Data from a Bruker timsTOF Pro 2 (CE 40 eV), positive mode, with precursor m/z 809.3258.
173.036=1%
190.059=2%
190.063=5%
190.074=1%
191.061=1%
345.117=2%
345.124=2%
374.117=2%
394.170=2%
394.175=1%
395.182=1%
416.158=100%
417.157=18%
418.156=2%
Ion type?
[2M+Na]+
Formula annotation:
C22H23N3O4
Give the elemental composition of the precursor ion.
C44H46N6NaO8+
Tentative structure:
Cc1ccc(C(CC(=O)OC(C)C)NC(=O)c2cnc3ccccn3c2=O)cc1
